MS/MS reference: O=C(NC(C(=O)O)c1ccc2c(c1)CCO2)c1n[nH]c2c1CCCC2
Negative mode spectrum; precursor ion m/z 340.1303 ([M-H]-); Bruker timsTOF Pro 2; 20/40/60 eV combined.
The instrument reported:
strong (>30%): 296.141 [C17H18N3O2-]
medium (5-30%): 121.078 [C7H9N2-] 119.062 [C7H7N2-]
Collision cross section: 191.5
